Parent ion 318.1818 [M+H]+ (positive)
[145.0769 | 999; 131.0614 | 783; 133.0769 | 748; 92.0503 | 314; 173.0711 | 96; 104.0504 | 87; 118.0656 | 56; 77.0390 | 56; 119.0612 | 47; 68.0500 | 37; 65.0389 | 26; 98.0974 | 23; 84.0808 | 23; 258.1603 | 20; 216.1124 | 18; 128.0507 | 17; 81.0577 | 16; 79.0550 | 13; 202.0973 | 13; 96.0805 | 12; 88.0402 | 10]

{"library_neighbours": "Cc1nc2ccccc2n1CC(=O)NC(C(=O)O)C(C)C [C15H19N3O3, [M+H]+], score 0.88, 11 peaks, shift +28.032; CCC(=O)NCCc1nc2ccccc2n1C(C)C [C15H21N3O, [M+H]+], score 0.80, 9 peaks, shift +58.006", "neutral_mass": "317.1739", "formula": "C17H23N3O3", "precursor_ion": "C17H24N3O3+", "fragments": "145.0769 C9H9N2+; 133.0769 C8H9N2+; 131.0614 C8H7N2+", "smiles": "COC(=O)C(CC(C)C)NC(=O)Cn1c(C)nc2ccccc21", "instrument": "Bruker timsTOF Pro 2", "collision_energy": "60 eV", "ccs": "181.3"}
